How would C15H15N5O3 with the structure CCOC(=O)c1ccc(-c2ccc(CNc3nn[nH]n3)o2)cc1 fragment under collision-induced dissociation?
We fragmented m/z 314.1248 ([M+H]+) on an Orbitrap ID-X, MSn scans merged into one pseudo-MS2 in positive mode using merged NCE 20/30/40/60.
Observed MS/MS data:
msms:
  229.0859: 100  # C14H13O3+
  201.0545: 91  # C12H9O3+
  128.0619: 64  # C10H8+
  129.0697: 16  # C10H9+
  155.0602: 14
  145.0647: 10  # C10H9O+
  65.0385: 10  # C5H5+
  149.0232: 10
  102.0463: 7  # C8H6+
  127.0541: 6  # C10H7+
  157.0646: 5  # C11H9O+
  79.0178: 4  # C5H3O+
  78.0463: 4  # C6H6+
  183.0440: 4  # C12H7O2+
  149.0344: 4
  155.0490: 3  # C11H7O+
